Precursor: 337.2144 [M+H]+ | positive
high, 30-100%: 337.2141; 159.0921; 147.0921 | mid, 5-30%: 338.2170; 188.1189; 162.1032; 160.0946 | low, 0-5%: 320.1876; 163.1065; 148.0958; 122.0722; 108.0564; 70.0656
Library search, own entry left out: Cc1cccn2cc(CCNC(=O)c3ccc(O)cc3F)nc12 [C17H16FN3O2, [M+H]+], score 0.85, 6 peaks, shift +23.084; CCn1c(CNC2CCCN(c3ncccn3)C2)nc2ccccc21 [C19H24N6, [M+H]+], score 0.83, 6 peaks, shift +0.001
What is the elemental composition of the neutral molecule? C19H24N6
Ion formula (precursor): C19H25N6+
Determine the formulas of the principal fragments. 162.1032 C9H12N3+, 159.0921 C10H11N2+, 147.0921 C9H11N2+
Please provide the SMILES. CCn1c(CNC2CCN(c3ncccn3)CC2)nc2ccccc21
MS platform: Bruker timsTOF Pro 2
CE: 20 eV
CCS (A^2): 179.8
